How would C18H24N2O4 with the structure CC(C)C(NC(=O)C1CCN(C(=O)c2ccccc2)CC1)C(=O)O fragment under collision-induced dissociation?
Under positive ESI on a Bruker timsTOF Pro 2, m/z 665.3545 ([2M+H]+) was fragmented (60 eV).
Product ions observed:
165.103; 100% <C9H13N2O+>
105.034; 73% <C7H5O+>
216.103; 61% <C13H14NO2+>
287.177; 25%
121.066; 20% <C8H9O+>
188.107; 13%
112.078; 9% <C6H10NO+>
CCS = 255.7
